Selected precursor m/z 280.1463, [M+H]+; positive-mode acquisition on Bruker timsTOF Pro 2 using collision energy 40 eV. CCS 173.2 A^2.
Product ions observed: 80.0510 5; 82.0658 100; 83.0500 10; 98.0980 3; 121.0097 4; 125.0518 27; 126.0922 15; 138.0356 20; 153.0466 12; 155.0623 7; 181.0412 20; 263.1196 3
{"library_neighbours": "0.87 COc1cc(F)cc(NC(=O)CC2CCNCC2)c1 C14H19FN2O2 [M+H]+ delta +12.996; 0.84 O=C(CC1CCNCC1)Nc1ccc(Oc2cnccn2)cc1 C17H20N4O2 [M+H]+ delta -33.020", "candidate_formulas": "C16H22ClNO (+0.1 ppm), C15H22NO2P (+0.7 ppm), C14H18FN3O2 (+2.6 ppm), C9H18F5N3O (+7.2 ppm); 14 CHNOPSFCl formulas within 10 ppm", "formula": "C14H18FN3O2", "fragments": "181.0412 C8H6FN2O2+; 125.0518 C6H6FN2+; 82.0658 C5H8N+", "smiles": "NC(=O)c1ccc(NC(=O)CC2CCNCC2)cc1F"}
